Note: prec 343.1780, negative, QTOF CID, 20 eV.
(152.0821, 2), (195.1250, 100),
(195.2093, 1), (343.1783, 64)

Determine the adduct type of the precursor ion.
[M-H]-
Candidate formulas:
C18H24N4O3 (+1.3 ppm), C14H28F3N2O2P (+3.6 ppm), C18H27ClF2N2 (+6.4 ppm), C13H30F2N4S2 (-7.9 ppm), C16H31F3S2 (+9.7 ppm); 44 CHNOPSFCl formulas within 10 ppm
What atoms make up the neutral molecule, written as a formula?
C18H24N4O3
RDBE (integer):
9
Resolved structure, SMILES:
c1ccc(C(OC)C(=O)N2CCOC(c3nc(CCC)n[nH]3)C2)cc1
